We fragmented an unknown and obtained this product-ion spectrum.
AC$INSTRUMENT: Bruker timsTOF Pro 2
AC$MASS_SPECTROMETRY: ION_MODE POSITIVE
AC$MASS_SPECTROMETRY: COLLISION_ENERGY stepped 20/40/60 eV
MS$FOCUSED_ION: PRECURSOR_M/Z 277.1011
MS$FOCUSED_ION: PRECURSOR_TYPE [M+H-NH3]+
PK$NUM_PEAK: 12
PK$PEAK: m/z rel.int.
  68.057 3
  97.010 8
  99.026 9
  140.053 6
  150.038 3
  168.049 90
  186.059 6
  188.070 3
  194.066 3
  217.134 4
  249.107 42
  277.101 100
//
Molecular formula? C14H19N3O2S
What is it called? 2-[2-(2-methylpropyl)-1,3-thiazole-4-carbonyl]-2-azabicyclo[2.1.1]hexane-1-carboxamide
Please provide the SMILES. O=C(c1csc(CC(C)C)n1)N1CC2CC1(C(N)=O)C2
